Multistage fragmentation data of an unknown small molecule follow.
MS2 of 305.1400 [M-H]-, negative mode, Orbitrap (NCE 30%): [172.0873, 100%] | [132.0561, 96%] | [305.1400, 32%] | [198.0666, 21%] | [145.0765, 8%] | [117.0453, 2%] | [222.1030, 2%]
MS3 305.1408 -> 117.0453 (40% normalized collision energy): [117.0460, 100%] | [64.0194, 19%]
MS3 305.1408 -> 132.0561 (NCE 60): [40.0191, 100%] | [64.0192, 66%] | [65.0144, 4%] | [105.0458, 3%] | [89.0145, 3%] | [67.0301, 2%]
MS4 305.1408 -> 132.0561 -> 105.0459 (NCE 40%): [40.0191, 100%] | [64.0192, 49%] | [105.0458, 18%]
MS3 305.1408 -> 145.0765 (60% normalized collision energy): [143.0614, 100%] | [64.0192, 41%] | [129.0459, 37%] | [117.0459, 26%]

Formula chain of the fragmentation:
C18H17N4O- -(C11H12N2O)-> C7H5N2-
C18H17N4O- -(C11H11NO)-> C7H6N3- -(CHN)-> C6H5N2-
C18H17N4O- -(C9H8N2O)-> C9H9N2-
What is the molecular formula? C18H18N4O. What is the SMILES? Cc1cc(NC2CCC(=O)NC2c2ccccc2)ncc1C#N.
